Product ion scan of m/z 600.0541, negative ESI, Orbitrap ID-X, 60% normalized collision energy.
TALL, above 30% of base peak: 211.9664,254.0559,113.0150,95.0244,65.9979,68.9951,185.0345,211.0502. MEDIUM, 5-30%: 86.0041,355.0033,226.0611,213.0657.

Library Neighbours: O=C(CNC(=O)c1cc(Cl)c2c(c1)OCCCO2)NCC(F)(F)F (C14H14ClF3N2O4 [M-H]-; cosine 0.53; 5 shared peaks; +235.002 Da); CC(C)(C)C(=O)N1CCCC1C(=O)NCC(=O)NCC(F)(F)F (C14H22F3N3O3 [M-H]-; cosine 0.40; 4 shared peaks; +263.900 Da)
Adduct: [M+HCOO]-
Formula: C22H17Cl2F6N3O3
Fragments: 95.0244 C4H3N2O-; 68.9951 CF3-; 65.9979 C3NO-
Class: Benzenoids > Benzene and substituted derivatives > Benzoic acids and derivatives
Name: Fluralaner
Smiles: Cc1cc(C2=NOC(c3cc(Cl)cc(Cl)c3)(C(F)(F)F)C2)ccc1C(=O)NCC(=O)NCC(F)(F)F
